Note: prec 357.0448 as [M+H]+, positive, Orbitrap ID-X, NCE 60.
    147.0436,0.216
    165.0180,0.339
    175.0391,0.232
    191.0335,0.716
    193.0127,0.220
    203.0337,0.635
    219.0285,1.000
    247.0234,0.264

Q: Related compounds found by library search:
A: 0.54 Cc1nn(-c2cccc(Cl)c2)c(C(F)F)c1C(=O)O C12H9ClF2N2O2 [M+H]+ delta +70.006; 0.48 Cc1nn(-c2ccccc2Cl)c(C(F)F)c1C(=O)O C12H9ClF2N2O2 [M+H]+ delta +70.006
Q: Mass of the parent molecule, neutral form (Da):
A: 356.0380
Q: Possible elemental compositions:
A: C14H12O11 (-1.2 ppm), C11H12F3N2O6P (-2.8 ppm), C13H15F3O4S2 (+3.2 ppm); 78 CHNOPSFCl formulas within 5 ppm
Q: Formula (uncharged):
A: C14H12O11
Q: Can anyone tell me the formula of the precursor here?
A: C14H13O11+
Q: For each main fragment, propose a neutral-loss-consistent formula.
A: 247.0234 C12H7O6+; 219.0285 C11H7O5+; 203.0337 C11H7O4+; 191.0335 C10H7O4+; 165.0180 C8H5O4+
Q: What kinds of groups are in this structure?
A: carboxylic acid; lactone; phenol; benzene ring
Q: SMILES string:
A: O=C(O)CC(C(=O)O)C1c2c(cc(O)c(O)c2O)C(=O)OC1C(=O)O
Q: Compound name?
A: (2R)-2-[(3S)-3-carboxy-5,6,7-trihydroxy-1-oxo-3,4-dihydro-1H-2-benzopyran-4-yl]butanedioic acid
